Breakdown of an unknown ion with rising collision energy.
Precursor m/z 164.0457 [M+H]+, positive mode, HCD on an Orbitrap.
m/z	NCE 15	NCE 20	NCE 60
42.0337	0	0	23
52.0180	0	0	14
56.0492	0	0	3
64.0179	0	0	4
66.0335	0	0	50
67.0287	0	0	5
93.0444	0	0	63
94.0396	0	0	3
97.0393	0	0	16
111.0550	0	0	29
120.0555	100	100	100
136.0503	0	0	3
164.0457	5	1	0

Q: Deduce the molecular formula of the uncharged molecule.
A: C7H5N3O2
Q: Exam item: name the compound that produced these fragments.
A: Imidazo[1,2-a]pyrazine-8-carboxylic acid
Q: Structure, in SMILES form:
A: O=C(O)c1nccn2ccnc12
